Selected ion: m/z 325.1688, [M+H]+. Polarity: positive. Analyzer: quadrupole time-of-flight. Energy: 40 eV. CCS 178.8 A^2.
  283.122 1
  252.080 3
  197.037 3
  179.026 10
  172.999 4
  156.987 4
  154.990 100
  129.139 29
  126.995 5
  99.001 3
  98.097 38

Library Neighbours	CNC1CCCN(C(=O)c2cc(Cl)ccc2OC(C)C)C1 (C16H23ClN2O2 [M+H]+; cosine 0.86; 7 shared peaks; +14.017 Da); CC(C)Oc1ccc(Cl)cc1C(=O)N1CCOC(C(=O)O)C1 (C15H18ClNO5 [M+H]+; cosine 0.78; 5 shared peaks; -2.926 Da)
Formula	C17H25ClN2O2
Precursor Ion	C17H26ClN2O2+
Smiles	CNCC1CCCN(C(=O)c2cc(Cl)ccc2OC(C)C)C1
